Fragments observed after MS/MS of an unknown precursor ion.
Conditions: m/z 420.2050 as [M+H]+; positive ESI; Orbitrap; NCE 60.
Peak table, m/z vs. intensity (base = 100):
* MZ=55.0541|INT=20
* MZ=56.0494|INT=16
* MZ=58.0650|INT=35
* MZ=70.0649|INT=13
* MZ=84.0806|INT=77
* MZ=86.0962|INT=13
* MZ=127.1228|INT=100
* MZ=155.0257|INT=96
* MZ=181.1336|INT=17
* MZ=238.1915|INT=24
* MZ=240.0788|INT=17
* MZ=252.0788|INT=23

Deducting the [M+H]+ adduct from the precursor gives 420.2050 - 1.0073 = 419.1977 Da.
Accurate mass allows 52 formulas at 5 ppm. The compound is C22H30ClN3O3 (+0.4 ppm, 9 rings plus double bonds).
Candidate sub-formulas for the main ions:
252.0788 C13H15ClNO2+, loss of C9H16N2O
240.0788 C12H15ClNO2+, loss of C10H16N2O
238.1915 C13H24N3O+, loss of C9H7ClO2
181.1336 C10H17N2O+, loss of C12H14ClNO2
155.0257 C8H8ClO+, loss of C14H23N3O2
127.1228 C7H15N2+, loss of C15H16ClNO3
84.0806 C5H10N+, loss of C17H21ClN2O3
58.0650 C3H8N+, loss of C19H23ClN2O3
55.0541 C4H7+, loss of C18H24ClN3O3
Taken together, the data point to 3-{4-[2-(3-CHLORO-4-METHOXYPHENYL)ACETYL]-1,4-DIAZEPAN-1-YL}-1-(CYCLOPROPYLMETHYL)PYRROLIDIN-2-ONE (C22H30ClN3O3; COc1ccc(CC(=O)N2CCCN(C3CCN(CC4CC4)C3=O)CC2)cc1Cl).
